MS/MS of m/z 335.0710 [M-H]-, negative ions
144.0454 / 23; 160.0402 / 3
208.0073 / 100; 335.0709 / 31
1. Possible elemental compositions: C15H16N2O5S (+0.8 ppm), C11H23F2O3PS2 (-3.4 ppm), C8H16F4N6S2 (-9.3 ppm); 102 CHNOPSFCl formulas within 10 ppm
2. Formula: C15H16N2O5S
3. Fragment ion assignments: 208.0073 C9H6NO3S-; 144.0454 C9H6NO-
4. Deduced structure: O=C(O)C1CCCCN1S(=O)(=O)c1ccccc1-c1ccno1
5. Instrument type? Bruker timsTOF Pro 2
6. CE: 20 eV
7. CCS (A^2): 173.3
